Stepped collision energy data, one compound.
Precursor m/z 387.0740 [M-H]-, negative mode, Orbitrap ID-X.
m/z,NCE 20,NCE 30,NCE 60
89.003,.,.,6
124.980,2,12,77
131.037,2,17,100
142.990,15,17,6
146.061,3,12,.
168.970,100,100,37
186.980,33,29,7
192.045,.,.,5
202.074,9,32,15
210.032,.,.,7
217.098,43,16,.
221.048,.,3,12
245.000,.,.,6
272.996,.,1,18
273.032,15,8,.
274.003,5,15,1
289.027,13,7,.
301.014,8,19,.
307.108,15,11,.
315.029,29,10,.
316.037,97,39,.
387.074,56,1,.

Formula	C19H17ClN2O5
Smiles	CCNC(=O)c1noc(-c2cc(Cl)c(O)cc2O)c1-c1ccc(OC)cc1
